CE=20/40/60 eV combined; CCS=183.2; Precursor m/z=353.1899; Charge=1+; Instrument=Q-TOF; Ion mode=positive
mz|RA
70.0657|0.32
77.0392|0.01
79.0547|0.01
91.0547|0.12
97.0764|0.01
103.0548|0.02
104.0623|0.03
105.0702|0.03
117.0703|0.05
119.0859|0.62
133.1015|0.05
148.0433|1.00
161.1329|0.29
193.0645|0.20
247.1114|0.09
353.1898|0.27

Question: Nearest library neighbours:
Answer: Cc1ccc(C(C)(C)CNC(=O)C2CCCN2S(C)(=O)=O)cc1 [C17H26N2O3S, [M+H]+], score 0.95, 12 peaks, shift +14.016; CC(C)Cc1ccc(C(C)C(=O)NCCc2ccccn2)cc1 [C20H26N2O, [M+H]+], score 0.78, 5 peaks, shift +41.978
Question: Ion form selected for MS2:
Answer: [M+H]+
Question: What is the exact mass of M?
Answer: 352.1821
Question: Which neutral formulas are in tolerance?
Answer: C18H28N2O3S (+1.6 ppm), C17H33ClO3S (-3.6 ppm), C15H27ClF2N4O (-4.3 ppm), C15H30Cl2N4O (+8.4 ppm), C15H24N6O4 (-9.3 ppm); 46 CHNOPSFCl formulas within 10 ppm
Question: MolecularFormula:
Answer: C18H28N2O3S
Question: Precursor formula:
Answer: C18H29N2O3S+
Question: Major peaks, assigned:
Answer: 247.1114 C10H19N2O3S+; 161.1329 C12H17+; 148.0433 C5H10NO2S+; 133.1015 C10H13+; 119.0859 C9H11+; 117.0703 C9H9+; 91.0547 C7H7+; 70.0657 C4H8N+
Question: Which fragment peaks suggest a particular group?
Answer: 91.0547 = benzyl/tropylium, 70.0657 = pyrrolinium (proline/pyrrolidine immonium)
Question: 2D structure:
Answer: CCc1ccc(C(C)(C)CNC(=O)C2CCCN2S(C)(=O)=O)cc1
